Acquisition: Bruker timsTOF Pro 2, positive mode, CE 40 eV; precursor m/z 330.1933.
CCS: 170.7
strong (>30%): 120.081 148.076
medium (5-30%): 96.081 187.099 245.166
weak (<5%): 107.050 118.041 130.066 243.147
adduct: [M+H]+
neutral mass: 329.1852
candidate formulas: C17H23N5O2 (+2.6 ppm), C9H28ClN9S (-5.1 ppm), C12H21F2N9 (-8.4 ppm), C22H23N3 (-9.6 ppm); 26 CHNOPSFCl formulas within 10 ppm
formula: C17H23N5O2
fragments: 245.166 C15H21N2O+, 148.076 C9H10NO+, 120.081 C8H10N+
groups: amide, alcohol, tertiary amine, benzene ring, piperidine
smiles: CNC(=O)c1ccc(CN2CCCC(O)(Cn3ccnn3)C2)cc1
